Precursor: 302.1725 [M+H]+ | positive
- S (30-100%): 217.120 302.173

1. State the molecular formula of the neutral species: C14H19N7O
2. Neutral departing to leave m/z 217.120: C4H7NO
3. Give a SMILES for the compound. O=C(CN1CCN(c2cncc3ncnn23)CC1)NC1CC1
4. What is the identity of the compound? N-cyclopropyl-2-(4-{[1,2,4]triazolo[1,5-a]pyrazin-5-yl}piperazin-1-yl)acetamide
5. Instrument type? Bruker timsTOF Pro 2
6. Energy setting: 20 eV
7. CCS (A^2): 176.1
